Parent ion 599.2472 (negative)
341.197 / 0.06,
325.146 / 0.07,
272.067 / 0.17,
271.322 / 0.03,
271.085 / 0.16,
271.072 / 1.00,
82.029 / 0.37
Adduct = [2M-H]-
Neutral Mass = 300.1274
Formula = C17H17FN2O2
Precursor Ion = C34H33F2N4O4-
Groups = amide; phenol; benzene ring; pyridine; aryl fluoride
Name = N-(cyclopropylmethyl)-3-fluoro-N-[(4-hydroxyphenyl)methyl]pyridine-4-carboxamide
Smiles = O=C(c1ccncc1F)N(Cc1ccc(O)cc1)CC1CC1
Instrument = Bruker timsTOF Pro 2
Collision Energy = 20 eV
Ccs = 238.6
